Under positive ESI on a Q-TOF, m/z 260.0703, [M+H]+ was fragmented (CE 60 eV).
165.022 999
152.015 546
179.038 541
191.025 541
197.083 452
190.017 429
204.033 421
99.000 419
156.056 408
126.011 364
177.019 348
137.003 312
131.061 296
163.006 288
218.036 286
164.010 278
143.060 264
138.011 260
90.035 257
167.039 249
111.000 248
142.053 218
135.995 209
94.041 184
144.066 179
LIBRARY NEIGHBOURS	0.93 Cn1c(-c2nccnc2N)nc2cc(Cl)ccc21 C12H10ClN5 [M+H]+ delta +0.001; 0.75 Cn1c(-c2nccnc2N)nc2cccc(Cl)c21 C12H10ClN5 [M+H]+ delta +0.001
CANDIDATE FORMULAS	C9H10F5NO2 (-0.6 ppm), C12H10ClN5 (+2.1 ppm), C7H16ClFN3O2P (-8.7 ppm); 34 CHNOPSFCl formulas within 10 ppm
FORMULA	C12H10ClN5
RDBE	10
SMILES	Cn1c(-c2nccnc2N)nc2ccc(Cl)cc21
NAME	3-(6-chloro-1-methyl-1H-1,3-benzodiazol-2-yl)pyrazin-2-amine
